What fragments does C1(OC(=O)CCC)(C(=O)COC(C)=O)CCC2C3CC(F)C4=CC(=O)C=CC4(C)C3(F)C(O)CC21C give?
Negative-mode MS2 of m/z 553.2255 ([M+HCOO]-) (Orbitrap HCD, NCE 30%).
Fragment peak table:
87.0446:100 44.9977:67 357.1494:40 59.0133:31 377.1560:17 399.1605:9
